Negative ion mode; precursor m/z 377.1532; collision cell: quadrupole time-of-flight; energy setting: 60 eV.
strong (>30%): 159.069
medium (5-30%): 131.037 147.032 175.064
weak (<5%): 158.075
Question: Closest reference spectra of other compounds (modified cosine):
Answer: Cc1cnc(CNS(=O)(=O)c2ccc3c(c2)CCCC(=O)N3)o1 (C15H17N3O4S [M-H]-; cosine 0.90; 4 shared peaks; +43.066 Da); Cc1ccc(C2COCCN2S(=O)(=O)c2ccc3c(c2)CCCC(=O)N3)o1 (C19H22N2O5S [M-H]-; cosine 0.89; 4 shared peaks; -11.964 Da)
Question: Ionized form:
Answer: [M-H]-
Question: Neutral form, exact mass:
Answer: 378.1613
Question: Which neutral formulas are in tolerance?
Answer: C17H28FO6P (-0.7 ppm), C19H26N2O4S (-2.3 ppm), C10H28FN6O4PS (-2.5 ppm), C22H28ClFS (+5.4 ppm); 94 CHNOPSFCl formulas within 10 ppm
Question: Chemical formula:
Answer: C19H26N2O4S
Question: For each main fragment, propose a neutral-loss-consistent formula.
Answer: 159.069 C10H9NO-
Question: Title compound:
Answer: 7-{[2-(oxan-4-yl)pyrrolidin-1-yl]sulfonyl}-2,3,4,5-tetrahydro-1H-1-benzazepin-2-one
Question: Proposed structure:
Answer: O=C1CCCc2cc(S(=O)(=O)N3CCCC3C3CCOCC3)ccc2N1
